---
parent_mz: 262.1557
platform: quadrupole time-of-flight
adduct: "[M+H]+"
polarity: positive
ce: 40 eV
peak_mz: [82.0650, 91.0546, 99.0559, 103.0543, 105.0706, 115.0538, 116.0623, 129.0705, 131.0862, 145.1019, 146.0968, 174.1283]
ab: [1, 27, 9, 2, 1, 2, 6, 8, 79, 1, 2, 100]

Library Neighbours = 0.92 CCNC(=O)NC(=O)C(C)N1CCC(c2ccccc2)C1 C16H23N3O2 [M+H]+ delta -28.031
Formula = C14H19N3O2
Precursor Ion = C14H20N3O2+
Fragments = 174.1283 C12H16N+, 131.0862 C10H11+, 129.0705 C10H9+, 99.0559 C4H7N2O+, 91.0546 C7H7+
Diagnostic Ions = 91.0546 = benzyl/tropylium
Smiles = CC(C(=O)NC(N)=O)N1CCC(c2ccccc2)C1
